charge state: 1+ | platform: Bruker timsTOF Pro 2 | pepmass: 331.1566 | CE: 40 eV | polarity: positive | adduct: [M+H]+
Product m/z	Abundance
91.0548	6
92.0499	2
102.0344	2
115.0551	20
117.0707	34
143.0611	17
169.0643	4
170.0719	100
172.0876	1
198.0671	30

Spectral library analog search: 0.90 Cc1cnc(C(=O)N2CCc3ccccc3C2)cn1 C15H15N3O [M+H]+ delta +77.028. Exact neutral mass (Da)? 330.1481. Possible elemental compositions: C20H18N4O (+3.8 ppm), C9H26N6O3S2 (-4.4 ppm), C16H24ClFN2O2 (-5.2 ppm); 49 CHNOPSFCl formulas within 10 ppm. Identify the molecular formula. C20H18N4O. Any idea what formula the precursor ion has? C20H19N4O+. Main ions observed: 198.0671 C11H8N3O+; 170.0719 C10H8N3+; 143.0611 C9H7N2+; 117.0707 C9H9+; 115.0551 C9H7+; 91.0548 C7H7+. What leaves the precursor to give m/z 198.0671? C9H11N. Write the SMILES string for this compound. c1ccc2c(c1)C(CNC(=O)c1cccc(Nc3cnccn3)c1)C2.
